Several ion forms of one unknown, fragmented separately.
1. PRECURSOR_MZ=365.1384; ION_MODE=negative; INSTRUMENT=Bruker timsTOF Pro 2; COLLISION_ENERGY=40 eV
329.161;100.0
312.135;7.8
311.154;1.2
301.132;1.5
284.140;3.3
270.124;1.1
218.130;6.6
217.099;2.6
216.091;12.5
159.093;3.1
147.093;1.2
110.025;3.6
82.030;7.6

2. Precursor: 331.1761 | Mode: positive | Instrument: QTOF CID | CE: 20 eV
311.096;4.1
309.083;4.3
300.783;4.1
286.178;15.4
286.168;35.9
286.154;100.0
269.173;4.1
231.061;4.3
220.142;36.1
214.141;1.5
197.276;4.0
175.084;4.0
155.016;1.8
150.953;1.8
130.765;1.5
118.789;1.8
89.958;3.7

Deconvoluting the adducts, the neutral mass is 330.1690 from 365.1384 as [M+Cl]-; 330.1688 from 331.1761 as [M+H]+.
1. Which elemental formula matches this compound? C17H22N4O3
2. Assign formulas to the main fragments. from the [M+Cl]- precursor, 329.161 C17H21N4O3-, 312.135 C17H18N3O3-, 218.130 C12H16N3O-, 110.025 C5H4NO2-, 82.030 C4H4NO-
3. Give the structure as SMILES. NC(=O)C1CCCN1Cc1cccc(NC(=O)C2CCC(=O)N2)c1
